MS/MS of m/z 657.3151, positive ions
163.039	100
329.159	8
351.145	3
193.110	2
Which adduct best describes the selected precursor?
[2M+H]+
Which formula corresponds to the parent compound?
C17H20N4O3
Connectivity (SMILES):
Cn1cnnc1C1CCN(C(=O)c2cccc3c2OCCO3)CC1
Which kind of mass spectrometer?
Bruker timsTOF Pro 2
CE:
60 eV
CCS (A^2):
250.0
